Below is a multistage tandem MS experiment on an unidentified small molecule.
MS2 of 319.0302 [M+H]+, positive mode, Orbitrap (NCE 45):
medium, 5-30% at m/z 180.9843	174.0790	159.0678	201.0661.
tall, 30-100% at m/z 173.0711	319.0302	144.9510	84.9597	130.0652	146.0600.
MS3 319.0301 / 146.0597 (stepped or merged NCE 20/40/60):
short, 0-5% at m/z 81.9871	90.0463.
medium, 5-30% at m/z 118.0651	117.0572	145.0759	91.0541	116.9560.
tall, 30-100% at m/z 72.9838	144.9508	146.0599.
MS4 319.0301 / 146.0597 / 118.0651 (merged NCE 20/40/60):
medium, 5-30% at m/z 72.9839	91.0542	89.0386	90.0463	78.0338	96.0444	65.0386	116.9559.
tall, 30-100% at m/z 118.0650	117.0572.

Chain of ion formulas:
C15H12ClN2O2S+, minus C6H4ClNOS gives C9H8NO+, minus CO gives C8H8N+
{"formula": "C15H11ClN2O2S", "smiles": "O=C(NCc1ccnc(-c2ccco2)c1)c1ccc(Cl)s1"}
